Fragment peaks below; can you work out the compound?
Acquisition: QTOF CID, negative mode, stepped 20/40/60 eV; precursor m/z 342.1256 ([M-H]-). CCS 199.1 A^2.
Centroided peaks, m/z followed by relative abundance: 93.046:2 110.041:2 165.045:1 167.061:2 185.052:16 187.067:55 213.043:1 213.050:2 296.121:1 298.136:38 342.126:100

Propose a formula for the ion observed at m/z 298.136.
C17H17FN3O-
Which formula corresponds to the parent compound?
C18H18FN3O3
Structural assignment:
O=C(O)C1CCN(C(=O)c2cccnc2Nc2cccc(F)c2)CC1
Identify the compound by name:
1-{2-[(3-fluorophenyl)amino]pyridine-3-carbonyl}piperidine-4-carboxylic acid
